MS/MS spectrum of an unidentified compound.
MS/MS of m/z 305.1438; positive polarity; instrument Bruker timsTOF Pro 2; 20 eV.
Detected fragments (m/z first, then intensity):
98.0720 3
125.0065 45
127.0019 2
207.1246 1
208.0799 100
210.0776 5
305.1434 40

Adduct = [M+H]+
Formula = C15H20N4OS
Smiles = Cc1nc(C)n(C2CCCN(C(=O)c3sccc3C)C2)n1
Name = 3-(3,5-dimethyl-1H-1,2,4-triazol-1-yl)-1-(3-methylthiophene-2-carbonyl)piperidine
